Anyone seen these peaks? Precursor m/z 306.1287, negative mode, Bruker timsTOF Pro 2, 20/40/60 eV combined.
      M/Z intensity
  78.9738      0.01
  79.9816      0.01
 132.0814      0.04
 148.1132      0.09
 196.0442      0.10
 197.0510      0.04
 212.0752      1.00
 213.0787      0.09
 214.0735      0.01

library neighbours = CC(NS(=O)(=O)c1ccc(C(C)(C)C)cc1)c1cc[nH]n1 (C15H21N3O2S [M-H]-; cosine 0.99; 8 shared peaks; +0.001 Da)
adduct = [M-H]-
neutral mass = 307.1354
formula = C15H21N3O2S
smiles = [nH]1ccnc1C(C)NS(=O)(=O)c1ccc(C(C)(C)C)cc1
